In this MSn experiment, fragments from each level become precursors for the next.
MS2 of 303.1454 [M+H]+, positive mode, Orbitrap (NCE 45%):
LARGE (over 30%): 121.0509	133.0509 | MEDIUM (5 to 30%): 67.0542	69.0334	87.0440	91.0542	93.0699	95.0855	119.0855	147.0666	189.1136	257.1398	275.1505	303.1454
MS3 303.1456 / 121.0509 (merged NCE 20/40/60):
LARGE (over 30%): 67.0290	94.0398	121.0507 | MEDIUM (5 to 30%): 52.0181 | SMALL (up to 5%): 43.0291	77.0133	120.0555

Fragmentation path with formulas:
C15H19N4O3+, minus C10H14O3 gives C5H5N4+
Which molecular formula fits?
C15H18N4O3
Report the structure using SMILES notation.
N#Cc1cncnc1N1CCC(C2CCC(C(=O)O)O2)CC1
